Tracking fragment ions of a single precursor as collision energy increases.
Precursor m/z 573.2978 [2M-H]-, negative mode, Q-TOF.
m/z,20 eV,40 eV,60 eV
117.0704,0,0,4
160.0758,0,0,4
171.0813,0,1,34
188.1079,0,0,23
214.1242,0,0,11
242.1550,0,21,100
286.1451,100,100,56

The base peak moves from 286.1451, C17H20NO3-, at the lowest energy to 242.1550, C16H20NO-, at the highest.
Formula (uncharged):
C17H21NO3
Translate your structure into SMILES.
c1(CC2(C(=O)N3CCC(C(=O)O)C3)CCC2)ccccc1
